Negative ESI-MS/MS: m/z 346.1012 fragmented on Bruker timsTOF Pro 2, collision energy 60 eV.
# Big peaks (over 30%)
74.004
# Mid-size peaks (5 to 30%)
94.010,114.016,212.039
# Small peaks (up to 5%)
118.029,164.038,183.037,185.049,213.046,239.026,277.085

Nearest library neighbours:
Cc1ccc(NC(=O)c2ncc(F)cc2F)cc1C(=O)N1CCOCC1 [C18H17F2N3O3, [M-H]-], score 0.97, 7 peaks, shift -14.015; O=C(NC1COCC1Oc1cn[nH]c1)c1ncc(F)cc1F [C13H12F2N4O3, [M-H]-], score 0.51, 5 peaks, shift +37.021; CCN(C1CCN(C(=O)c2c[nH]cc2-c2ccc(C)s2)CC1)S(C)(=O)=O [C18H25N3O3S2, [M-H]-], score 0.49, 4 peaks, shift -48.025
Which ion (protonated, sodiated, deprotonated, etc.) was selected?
[M-H]-
Formula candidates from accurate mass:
C17H15F2N3O3 (+0.9 ppm), C13H11F2N9O (+8.7 ppm), C15H17N5O3S (+9.4 ppm); 82 CHNOPSFCl formulas within 10 ppm
Top-ranked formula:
C17H15F2N3O3
Suggested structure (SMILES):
O=C(Nc1cccc(C(=O)N2CCOCC2)c1)c1ncc(F)cc1F
